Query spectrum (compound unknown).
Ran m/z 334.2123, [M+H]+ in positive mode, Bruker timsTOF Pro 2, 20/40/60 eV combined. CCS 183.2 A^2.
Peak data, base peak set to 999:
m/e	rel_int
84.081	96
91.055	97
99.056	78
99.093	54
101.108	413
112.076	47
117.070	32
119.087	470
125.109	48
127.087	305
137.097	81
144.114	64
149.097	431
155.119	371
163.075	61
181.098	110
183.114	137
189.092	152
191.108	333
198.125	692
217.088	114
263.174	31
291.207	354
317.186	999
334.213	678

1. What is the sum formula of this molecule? C18H27N3O3
2. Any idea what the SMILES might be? Cc1cc(C)c(C)c(OCCC(=O)N2CCCN(C(N)=O)CC2)c1
